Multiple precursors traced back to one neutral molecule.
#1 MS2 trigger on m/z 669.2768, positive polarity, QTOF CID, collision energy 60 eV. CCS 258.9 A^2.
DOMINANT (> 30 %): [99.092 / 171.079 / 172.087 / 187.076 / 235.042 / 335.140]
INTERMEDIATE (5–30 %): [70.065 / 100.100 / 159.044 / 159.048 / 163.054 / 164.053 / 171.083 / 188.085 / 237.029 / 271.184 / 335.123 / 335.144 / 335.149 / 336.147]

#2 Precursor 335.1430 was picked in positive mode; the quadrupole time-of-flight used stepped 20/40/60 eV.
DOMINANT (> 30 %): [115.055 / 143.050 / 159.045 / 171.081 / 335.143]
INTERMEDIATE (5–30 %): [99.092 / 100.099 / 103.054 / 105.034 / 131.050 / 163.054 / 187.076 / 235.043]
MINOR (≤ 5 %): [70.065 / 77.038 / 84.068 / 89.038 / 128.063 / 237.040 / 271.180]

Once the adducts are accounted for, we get 334.1348 from 669.2768 as [2M+H]+, 334.1357 from 335.1430 as [M+H]+.
1. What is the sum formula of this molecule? C17H22N2O3S
2. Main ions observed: from the [2M+H]+ precursor, 235.042 C12H11O3S+, 100.100 C5H12N2+, 99.092 C5H11N2+, 70.065 C4H8N+
3. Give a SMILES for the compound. c12ccccc1c(S(=O)(=O)N1CCN(C)CC1)ccc2OCC
